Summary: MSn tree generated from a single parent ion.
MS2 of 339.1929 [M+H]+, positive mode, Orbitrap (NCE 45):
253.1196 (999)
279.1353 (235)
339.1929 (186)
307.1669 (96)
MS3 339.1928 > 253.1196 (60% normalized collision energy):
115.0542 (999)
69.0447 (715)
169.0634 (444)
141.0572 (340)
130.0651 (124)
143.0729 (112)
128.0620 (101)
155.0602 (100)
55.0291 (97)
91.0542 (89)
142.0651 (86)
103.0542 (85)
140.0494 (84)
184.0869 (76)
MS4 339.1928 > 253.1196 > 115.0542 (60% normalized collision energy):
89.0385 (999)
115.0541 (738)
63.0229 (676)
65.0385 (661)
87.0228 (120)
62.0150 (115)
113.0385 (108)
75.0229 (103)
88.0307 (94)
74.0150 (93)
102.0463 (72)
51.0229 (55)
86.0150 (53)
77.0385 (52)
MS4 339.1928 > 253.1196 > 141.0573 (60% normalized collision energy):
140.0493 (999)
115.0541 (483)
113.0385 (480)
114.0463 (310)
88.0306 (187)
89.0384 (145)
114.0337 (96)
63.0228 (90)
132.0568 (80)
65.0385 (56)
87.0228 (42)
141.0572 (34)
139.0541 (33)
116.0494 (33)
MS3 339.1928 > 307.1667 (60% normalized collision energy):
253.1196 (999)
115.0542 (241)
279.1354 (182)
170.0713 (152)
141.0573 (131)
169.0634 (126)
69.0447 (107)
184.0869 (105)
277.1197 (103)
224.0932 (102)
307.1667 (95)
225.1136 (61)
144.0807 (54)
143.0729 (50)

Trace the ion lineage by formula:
C18H23N6O+ -(C5H10O)-> C13H13N6+
C18H23N6O+ -(CH4O)-> C17H19N6+
Formula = C18H22N6O
Smiles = COC1CCN(c2nnc(-c3cc(-c4ccccc4)n[nH]3)n2C)CC1
